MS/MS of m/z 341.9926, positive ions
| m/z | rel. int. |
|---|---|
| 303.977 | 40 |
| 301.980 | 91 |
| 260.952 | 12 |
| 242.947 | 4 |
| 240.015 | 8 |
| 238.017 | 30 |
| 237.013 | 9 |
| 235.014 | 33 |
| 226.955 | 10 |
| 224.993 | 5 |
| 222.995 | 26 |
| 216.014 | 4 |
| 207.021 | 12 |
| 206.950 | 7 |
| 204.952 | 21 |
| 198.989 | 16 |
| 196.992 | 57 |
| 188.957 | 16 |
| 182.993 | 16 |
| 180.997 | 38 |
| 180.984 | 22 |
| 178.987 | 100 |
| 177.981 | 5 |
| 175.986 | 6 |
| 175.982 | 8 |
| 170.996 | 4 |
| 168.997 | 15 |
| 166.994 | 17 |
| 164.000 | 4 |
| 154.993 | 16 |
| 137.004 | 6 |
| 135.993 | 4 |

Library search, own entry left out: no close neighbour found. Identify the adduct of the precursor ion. [M+H]+. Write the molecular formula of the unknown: C10H7ClF3N3O3S. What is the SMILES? Cc1nc(NS(=O)(=O)c2ccc(Cl)cc2C(F)(F)F)no1. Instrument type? Bruker timsTOF Pro 2. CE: 40 eV. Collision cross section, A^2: 162.2.
